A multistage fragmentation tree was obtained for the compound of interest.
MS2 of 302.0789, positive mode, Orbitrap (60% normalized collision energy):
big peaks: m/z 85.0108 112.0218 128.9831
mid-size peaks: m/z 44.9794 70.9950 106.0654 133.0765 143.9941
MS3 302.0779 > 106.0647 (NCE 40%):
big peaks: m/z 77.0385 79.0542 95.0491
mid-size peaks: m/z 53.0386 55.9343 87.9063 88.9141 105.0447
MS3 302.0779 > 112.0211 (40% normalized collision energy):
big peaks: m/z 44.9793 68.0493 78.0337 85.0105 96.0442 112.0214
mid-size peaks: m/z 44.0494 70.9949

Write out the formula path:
C15H16N3S2+ -(C8H8N2S2)-> C7H8N+
C15H16N3S2+ -(C10H10N2S)-> C5H6NS+
ADDUCT	[M+H]+
FORMULA	C15H15N3S2
SMILES	Cc1ccc(Nc2nc(-c3sc(C)nc3C)cs2)cc1
NAME	(2',4'-Dimethyl-[4,5']bithiazolyl-2-yl)-p-tolyl-amine
